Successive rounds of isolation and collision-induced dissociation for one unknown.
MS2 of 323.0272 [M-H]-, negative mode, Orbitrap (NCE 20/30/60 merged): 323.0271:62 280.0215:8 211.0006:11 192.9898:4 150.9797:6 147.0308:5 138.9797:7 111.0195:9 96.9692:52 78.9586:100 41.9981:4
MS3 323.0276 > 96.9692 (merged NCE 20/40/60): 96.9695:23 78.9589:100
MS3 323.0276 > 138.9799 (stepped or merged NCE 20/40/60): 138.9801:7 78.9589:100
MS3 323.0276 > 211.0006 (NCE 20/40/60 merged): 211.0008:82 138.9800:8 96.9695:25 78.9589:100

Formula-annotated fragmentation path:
C9H12N2O9P- -(C9H10N2O5)-> H2O4P-
C9H12N2O9P- -(C7H8N2O4)-> C2H4O5P-
C9H12N2O9P- -(C4H4N2O2)-> C5H8O7P-
Q: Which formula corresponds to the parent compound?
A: C9H13N2O9P
Q: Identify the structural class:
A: Pyrimidine nucleotides / Pyrimidine ribonucleotides
Q: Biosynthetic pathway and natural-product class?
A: Carbohydrates; Nucleosides; Pyrimidine nucleos(t)ides
Q: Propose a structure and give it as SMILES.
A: O=c1ccn(C2OC(COP(=O)(O)O)C(O)C2O)c(=O)[nH]1
Q: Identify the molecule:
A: Uridine 5'-monophosphate
